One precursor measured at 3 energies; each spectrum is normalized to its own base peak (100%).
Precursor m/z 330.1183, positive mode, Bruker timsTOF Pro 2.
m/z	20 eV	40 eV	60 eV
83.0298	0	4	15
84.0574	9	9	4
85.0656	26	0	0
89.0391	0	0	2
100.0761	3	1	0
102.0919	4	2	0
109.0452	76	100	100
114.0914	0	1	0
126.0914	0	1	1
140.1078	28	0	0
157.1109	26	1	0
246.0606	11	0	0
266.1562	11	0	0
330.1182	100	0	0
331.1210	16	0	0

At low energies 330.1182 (C15H21FNO4S+) dominates the spectrum; 109.0452 (C7H6F+) does so at high energies.
Q: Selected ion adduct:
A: [M+H]+
Q: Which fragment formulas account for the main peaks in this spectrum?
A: 246.0606 C10H13FNO3S+, 157.1109 C8H15NO2+, 140.1078 C8H14NO+, 109.0452 C7H6F+, 85.0656 C5H9O+
Q: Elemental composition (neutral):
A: C15H20FNO4S
Q: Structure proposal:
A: CC(C(=O)NCC1CCCO1)S(=O)(=O)Cc1ccccc1F
Q: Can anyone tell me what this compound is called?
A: 2-[(2-fluorophenyl)methanesulfonyl]-N-[(oxolan-2-yl)methyl]propanamide
